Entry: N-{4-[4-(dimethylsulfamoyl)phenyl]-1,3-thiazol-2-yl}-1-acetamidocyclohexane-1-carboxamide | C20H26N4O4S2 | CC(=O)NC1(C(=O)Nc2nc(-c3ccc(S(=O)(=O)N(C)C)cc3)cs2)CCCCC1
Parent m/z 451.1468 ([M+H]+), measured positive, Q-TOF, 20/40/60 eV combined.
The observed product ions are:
big peaks, > 30 % at m/z 98.0971 [C6H12N+],176.0411 [C9H8N2S+],284.0529.
mid-size peaks, 5–30 % at m/z 140.1075 [C8H14NO+],168.1026 [C9H14NO2+],433.1365 [C20H25N4O3S2+],451.1472 [C20H27N4O4S2+].
small peaks, ≤ 5 % at m/z 134.0190,175.0332 [C9H7N2S+].
CCS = 215.9
